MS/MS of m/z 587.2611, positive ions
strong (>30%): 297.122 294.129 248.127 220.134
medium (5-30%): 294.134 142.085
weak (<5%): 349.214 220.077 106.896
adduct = [2M+H]+
formula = C15H19NO5
fragments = 294.134 C15H20NO5+, 248.127 C14H18NO3+, 220.134 C13H18NO2+, 142.085 C7H12NO2+
groups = carboxylic acid, amide, methoxy, benzene ring, pyrrolidine
smiles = N1(C(=O)COc2cccc(OC)c2)CCCC1(C)C(=O)O
instrument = Bruker timsTOF Pro 2
collision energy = stepped 20/40/60 eV
ccs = 235.9
